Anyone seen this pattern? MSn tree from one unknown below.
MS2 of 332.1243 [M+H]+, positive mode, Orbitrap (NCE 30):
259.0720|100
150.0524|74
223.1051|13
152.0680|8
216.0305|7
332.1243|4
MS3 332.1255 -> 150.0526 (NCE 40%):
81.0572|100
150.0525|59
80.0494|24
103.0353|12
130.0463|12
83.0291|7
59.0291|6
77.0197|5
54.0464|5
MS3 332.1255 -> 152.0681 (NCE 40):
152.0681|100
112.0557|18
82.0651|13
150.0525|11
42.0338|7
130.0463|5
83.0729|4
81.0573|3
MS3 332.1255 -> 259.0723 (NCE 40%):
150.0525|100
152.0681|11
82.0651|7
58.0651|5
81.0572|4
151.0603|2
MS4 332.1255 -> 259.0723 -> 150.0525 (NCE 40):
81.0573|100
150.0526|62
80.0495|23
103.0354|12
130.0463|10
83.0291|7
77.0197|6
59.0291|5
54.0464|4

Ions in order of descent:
C11H21F3N3O3S+ -(C5H14N2O3S)-> C6H7F3N+
C11H21F3N3O3S+ -(C5H12N2O3S)-> C6H9F3N+
C11H21F3N3O3S+ -(C3H7NO)-> C8H14F3N2O2S+ -(C2H7NO2S)-> C6H7F3N+
FORMULA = C11H20F3N3O3S
SMILES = CCNC(=O)CN1CC(C(F)(F)F)C(S(=O)(=O)N(C)C)C1
